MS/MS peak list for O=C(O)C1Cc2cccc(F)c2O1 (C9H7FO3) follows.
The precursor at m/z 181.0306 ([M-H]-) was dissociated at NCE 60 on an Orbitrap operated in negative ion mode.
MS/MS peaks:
65.0027	0.07
67.0184	0.03
89.0391	1.00 <C7H5->
91.0184	0.06 <C6H3O->
109.0453	0.06 <C7H6F->
111.0246	0.13 <C6H4FO->
115.0184	0.03 <C8H3O->
117.0340	0.10 <C8H5O->
135.0245	0.13 <C8H4FO->
137.0401	0.65 <C8H6FO->
